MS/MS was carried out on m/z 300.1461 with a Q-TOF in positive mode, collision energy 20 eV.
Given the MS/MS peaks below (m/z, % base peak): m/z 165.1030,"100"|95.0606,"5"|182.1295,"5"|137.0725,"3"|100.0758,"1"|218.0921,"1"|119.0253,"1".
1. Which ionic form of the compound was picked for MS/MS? [M+H]+
2. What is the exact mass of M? 299.1382
3. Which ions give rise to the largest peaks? 182.1295 C9H16N3O+; 165.1030 C9H13N2O+; 95.0606 C5H7N2+
4. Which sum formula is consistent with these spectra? C15H17N5O2
5. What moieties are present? amide, nitrile, pyrazole
6. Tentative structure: Cn1cc(C2OCCCC2NC(=O)c2c[nH]c(C#N)c2)cn1
